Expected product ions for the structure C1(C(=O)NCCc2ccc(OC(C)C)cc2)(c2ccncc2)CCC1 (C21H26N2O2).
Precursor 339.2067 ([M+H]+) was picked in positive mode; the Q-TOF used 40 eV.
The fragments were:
strong (>30%): 106.066 [C7H8N+] 120.047 [C7H6NO+] 121.066 [C8H9O+] 130.066 [C9H8N+] 132.082 [C9H10N+] 134.061 [C8H8NO+] 269.129 [C16H17N2O2+] 311.177 [C19H23N2O2+]
medium (5-30%): 80.050 [C5H6N+] 104.050 [C7H6N+] 117.058 [C8H7N+] 132.045 [C8H6NO+] 134.097 [C9H12N+] 149.072 [C8H9N2O+] 163.113 [C11H15O+] 297.161 [C18H21N2O2+]
weak (<5%): 93.071 [C7H9+] 103.055 [C8H7+] 177.103 [C10H13N2O+] 339.207 [C21H27N2O2+]
Collision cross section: 177.7
